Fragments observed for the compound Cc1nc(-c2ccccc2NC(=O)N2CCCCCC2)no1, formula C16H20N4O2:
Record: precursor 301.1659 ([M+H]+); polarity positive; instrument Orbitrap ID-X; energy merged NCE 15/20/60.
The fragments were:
- Strong: 55.0540 [C4H7+], 126.0910 [C7H12NO+]
- Medium: 83.0852 [C6H11+], 98.0961 [C6H12N+], 100.1117 [C6H14N+], 301.1664 [C16H21N4O2+]
- Weak: 202.0610 [C10H8N3O2+]
